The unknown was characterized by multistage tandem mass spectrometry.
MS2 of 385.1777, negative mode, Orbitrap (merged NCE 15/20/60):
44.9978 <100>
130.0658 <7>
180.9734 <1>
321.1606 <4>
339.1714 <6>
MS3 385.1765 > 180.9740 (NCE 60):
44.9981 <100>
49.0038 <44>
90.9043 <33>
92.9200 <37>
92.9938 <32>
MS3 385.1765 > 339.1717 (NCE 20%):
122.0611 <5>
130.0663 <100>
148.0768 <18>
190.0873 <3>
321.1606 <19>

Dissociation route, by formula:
C21H25N2O5- -(CH2O2)-> C20H23N2O3-
adduct	[M+HCOO]-
formula	C20H24N2O3
smiles	CC(C)Oc1ccccc1CNC(=O)NC1c2ccccc2CC1O
